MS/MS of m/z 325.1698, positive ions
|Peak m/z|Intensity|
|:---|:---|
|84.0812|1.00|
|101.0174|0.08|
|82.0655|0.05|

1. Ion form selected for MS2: [M+H]+
2. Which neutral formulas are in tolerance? C15H24N4O2S (+1.6 ppm), C13H29N2O3PS (-3.5 ppm), C22H25Cl (-6.0 ppm), C11H24N4O7 (-6.1 ppm), C10H22F2N8S (-9.6 ppm); 33 CHNOPSFCl formulas within 10 ppm
3. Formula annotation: C15H24N4O2S
4. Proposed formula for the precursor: C15H25N4O2S+
5. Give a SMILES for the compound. CC(C)CC(NC(=O)C1CCCN1C)C(=O)Nc1nccs1
6. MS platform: Bruker timsTOF Pro 2
7. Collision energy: 40 eV
8. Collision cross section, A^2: 183.3
